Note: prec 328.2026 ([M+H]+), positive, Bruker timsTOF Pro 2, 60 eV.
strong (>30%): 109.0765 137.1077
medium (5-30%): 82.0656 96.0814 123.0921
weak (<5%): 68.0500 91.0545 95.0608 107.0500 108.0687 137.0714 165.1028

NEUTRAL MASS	327.1947
FRAGMENTS	137.1077 C8H13N2+; 123.0921 C7H11N2+; 109.0765 C6H9N2+; 96.0814 C6H10N+; 82.0656 C5H8N+
FORMULA	C19H25N3O2
SMILES	CCn1nc(C)c(CC(=O)N2Cc3ccccc3OCC2C)c1C
